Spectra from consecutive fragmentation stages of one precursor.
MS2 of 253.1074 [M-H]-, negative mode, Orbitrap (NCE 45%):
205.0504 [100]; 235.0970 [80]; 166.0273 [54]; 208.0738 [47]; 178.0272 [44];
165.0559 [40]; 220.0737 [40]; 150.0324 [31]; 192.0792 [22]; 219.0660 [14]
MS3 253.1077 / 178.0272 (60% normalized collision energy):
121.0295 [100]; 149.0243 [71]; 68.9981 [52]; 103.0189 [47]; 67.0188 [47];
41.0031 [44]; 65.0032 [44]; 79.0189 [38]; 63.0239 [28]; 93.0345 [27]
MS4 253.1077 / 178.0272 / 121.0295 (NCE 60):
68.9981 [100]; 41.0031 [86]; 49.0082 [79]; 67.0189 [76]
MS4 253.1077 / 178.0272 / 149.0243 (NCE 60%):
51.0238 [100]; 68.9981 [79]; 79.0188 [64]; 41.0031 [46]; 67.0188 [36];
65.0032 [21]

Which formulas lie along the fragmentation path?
C13H17O5-, minus C4H11O gives C9H6O4-, minus C2HO2 gives C7H5O2-
C13H17O5-, minus C4H11O gives C9H6O4-, minus CHO gives C8H5O3-
1. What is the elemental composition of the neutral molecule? C13H18O5
2. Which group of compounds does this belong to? Organic oxygen compounds > Organooxygen compounds > Carbonyl compounds
3. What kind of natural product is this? Polyketides; Phloroglucinols
4. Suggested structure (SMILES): CCCC(=O)c1c(OC)cc(O)c(CCO)c1O
5. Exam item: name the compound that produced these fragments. Phomalone
